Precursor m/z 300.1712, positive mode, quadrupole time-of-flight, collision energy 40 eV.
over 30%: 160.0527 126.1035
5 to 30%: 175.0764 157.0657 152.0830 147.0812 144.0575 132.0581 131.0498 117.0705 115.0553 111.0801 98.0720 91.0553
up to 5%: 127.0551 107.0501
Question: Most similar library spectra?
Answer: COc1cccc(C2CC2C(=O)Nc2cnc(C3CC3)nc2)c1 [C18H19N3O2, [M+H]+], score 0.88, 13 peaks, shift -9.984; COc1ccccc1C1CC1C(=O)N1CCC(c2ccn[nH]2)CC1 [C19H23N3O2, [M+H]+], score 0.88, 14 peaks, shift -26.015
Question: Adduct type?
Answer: [M+H]+
Question: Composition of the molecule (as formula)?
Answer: C17H21N3O2
Question: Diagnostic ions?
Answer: 91.0553 = benzyl/tropylium
Question: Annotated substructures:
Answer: amide, methoxy, benzene ring, pyrazole
Question: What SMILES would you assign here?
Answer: CCc1cc(NC(=O)C2CC2c2ccccc2OC)n(C)n1
